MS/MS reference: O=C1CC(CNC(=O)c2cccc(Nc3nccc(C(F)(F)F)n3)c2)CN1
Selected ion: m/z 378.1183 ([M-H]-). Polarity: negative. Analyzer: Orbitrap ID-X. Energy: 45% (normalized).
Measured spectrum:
high (30-100%): m/z 82.0299 [C4H4NO-], 162.0289 [C5H3F3N3-], 238.0607 [C11H7F3N3-]
mid (5-30%): m/z 41.9984 [CNO-], 139.0517 [C6H7N2O2-], 378.1200 [C17H15F3N5O2-]
